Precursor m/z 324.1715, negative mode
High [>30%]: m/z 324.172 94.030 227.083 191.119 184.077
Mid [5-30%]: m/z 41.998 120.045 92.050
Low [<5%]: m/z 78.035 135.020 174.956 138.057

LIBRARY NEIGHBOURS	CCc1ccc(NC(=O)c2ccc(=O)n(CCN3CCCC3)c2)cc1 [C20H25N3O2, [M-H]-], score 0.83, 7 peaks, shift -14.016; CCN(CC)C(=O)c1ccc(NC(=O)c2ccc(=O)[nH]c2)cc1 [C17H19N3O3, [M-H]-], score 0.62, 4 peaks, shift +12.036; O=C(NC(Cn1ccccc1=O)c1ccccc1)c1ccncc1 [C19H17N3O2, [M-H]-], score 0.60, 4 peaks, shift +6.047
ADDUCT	[M-H]-
FORMULA	C19H23N3O2
FRAGMENTS	227.083 C13H11N2O2-; 191.119 C11H15N2O-; 135.020 C6H3N2O2-; 120.045 C7H6NO-; 94.030 C5H4NO-; 92.050 C6H6N-; 78.035 C5H4N-; 41.998 CNO-
DIAGNOSTIC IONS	41.998 = cyanate
SMILES	O=C(NCc1ccccc1)c1ccc(=O)n(CCN2CCCC2)c1
NAME	N-BENZYL-6-OXO-1-[2-(PYRROLIDIN-1-YL)ETHYL]-1,6-DIHYDROPYRIDINE-3-CARBOXAMIDE
INSTRUMENT	Orbitrap ID-X, MSn scans merged into one pseudo-MS2
COLLISION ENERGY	stepped or merged NCE 20/40/45/60
